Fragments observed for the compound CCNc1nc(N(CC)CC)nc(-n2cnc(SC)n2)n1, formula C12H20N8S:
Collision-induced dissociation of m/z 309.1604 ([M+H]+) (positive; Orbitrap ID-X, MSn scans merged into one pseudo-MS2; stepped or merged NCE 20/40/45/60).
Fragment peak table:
mass_to_charge <- c(43.0291, 68.0242, 70.0398, 71.0602, 96.0555, 99.0915, 114.0119, 124.0868, 137.0569, 183.0447, 193.1196, 194.1399, 211.0761, 239.1074, 282.1498, 309.1605)
ab <- c(14, 19, 5, 7, 12, 22, 4, 12, 8, 7, 4, 10, 18, 14, 5, 100)
annotation <- c(NA, "C2H2N3+", "C2H4N3+", NA, NA, NA, "C3H4N3S+", NA, NA, NA, NA, "C9H16N5+", NA, NA, NA, "C12H21N8S+")
